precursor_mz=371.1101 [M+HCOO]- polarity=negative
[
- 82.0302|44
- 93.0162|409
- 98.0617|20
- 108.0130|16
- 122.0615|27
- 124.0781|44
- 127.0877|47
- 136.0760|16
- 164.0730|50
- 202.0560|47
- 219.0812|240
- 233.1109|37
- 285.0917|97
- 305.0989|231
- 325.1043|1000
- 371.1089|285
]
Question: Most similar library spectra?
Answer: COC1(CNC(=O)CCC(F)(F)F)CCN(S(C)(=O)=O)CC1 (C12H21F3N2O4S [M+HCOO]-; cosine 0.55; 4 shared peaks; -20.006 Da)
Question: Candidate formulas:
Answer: C12H20F2N2O4S (+2.2 ppm), C15H19F5S (-2.7 ppm), C14H21ClF2O4 (+6.9 ppm); 63 CHNOPSFCl formulas within 10 ppm
Question: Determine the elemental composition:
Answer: C12H20F2N2O4S
Question: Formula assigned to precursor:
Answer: C13H21F2N2O6S-
Question: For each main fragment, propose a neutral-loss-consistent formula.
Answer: 325.1043 C12H19F2N2O4S-, 219.0812 C8H15N2O3S-, 93.0162 C3H3F2O-
Question: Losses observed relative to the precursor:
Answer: CH2O2 (formic acid from the adduct) to 325.1043
Question: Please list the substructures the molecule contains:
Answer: amide; alcohol; sulfonamide; piperidine
Question: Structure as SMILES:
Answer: CCS(=O)(=O)N1CCCC(C(=O)N2CC(O)(C(F)F)C2)C1
Question: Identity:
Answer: 3-(difluoromethyl)-1-[1-(ethanesulfonyl)piperidine-3-carbonyl]azetidin-3-ol
Question: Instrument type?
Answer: Bruker timsTOF Pro 2
Question: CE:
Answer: 20/40/60 eV combined
Question: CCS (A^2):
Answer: 176.7
